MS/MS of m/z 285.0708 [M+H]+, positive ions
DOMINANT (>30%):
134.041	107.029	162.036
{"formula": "C12H13FN2O3S", "fragments": "162.036 C9H5FNO+; 134.041 C8H5FN+", "smiles": "CS(=O)(=O)CCNC(=O)c1c[nH]c2ccc(F)cc12", "name": "5-fluoro-N-(2-methanesulfonylethyl)-1H-indole-3-carboxamide", "instrument": "Bruker timsTOF Pro 2", "collision_energy": "60 eV", "ccs": "160.3"}
